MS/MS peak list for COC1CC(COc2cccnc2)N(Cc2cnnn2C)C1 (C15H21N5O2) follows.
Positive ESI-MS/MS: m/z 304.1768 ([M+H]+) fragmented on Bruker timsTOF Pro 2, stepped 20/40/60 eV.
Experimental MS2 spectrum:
strong (>30%): 209.141 [C10H17N4O+]
medium (5-30%): 221.129 [C12H17N2O2+] 140.108 138.092 [C8H12NO+] 112.076 [C6H10NO+] 96.056 [C4H6N3+]
weak (<5%): 304.177 [C15H22N5O2+] 149.108 [C9H13N2+] 108.081 [C7H10N+] 106.066 [C7H8N+] 98.060 [C5H8NO+] 97.054 80.050 [C5H6N+] 79.055 [C6H7+] 71.050 [C4H7O+] 68.051 [C4H6N+]
CCS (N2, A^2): 167.5
